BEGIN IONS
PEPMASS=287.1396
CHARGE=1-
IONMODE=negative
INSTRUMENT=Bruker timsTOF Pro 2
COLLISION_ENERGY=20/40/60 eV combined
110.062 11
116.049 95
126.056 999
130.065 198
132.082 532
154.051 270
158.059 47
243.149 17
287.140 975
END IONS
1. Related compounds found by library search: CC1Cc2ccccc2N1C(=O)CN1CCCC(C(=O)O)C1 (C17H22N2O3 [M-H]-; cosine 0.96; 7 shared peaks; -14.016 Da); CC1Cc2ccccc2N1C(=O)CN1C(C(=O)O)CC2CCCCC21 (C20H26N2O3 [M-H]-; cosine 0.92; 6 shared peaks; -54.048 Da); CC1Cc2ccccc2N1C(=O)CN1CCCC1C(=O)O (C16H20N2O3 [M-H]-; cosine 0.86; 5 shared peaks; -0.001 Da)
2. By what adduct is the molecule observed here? [M-H]-
3. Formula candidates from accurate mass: C10H21N6O2P (+1.8 ppm), C16H20N2O3 (-1.8 ppm), C7H22FN6O3P (-2.2 ppm), C12H24N4S2 (+9.2 ppm); 21 CHNOPSFCl formulas within 10 ppm
4. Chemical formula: C16H20N2O3
5. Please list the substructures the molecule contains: carboxylic acid, amide, tertiary amine, benzene ring, pyrrolidine
6. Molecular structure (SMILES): CC1Cc2ccccc2N1C(=O)CN1CCC(C(=O)O)C1
